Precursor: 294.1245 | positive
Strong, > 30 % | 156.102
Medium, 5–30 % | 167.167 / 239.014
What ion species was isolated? [M+H-NH3]+
Mass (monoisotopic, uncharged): 310.1448
Possible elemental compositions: C9H19F5N4O2 (+3.1 ppm), C16H23ClN2O2 (-3.3 ppm), C17H26OS2 (+4.1 ppm); 32 CHNOPSFCl formulas within 10 ppm
Which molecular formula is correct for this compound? C16H23ClN2O2
Molecular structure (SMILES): OCC(CN)CC(=O)N(C1CC1)C(C)c1ccccc1Cl
So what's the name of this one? 4-amino-N-[1-(2-chlorophenyl)ethyl]-N-cyclopropyl-3-(hydroxymethyl)butanamide
Which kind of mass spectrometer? Bruker timsTOF Pro 2
Energy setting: 40 eV
CCS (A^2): 160.0
